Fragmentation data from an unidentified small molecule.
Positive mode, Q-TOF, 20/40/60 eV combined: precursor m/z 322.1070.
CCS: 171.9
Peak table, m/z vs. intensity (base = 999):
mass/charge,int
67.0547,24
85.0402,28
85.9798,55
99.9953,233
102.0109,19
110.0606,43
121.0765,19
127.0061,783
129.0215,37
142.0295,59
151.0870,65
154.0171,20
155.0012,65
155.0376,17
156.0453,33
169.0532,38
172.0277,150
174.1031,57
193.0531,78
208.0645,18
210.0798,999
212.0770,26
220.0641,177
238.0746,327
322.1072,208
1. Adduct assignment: [M+H]+
2. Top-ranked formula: C14H16ClN5O2
3. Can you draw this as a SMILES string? Cc1ncc(Cl)c(C(=O)NC2CCCC2Oc2cn[nH]c2)n1
